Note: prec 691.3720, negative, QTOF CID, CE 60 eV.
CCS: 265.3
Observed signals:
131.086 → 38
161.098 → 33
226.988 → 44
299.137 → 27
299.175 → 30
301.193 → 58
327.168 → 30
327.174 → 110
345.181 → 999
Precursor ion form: [2M-H]-
Exact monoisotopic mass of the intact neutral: 346.1893
What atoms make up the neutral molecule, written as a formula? C19H26N2O4
Peak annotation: 345.181 C19H25N2O4-; 301.193 C18H25N2O2-; 131.086 C10H11-
Sum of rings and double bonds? 8
Which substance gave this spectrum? 1-({[(4-phenyloxan-4-yl)methyl]carbamoyl}methyl)pyrrolidine-2-carboxylic acid
Resolved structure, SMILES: O=C(CN1CCCC1C(=O)O)NCC1(c2ccccc2)CCOCC1
